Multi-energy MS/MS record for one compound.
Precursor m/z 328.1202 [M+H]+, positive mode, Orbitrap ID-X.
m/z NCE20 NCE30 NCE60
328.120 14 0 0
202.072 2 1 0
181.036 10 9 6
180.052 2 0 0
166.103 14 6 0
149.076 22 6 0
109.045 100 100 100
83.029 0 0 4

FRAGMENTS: 166.103 C10H13FN+, 149.076 C10H10F+, 109.045 C7H6F+
FORMULA: C16H14FN5O2
SMILES: O=C(c1[nH]nc2c(=O)[nH]cnc12)N(Cc1ccccc1F)C1CC1
NAME: N-cyclopropyl-N-[(2-fluorophenyl)methyl]-7-oxo-1H,6H,7H-pyrazolo[4,3-d]pyrimidine-3-carboxamide
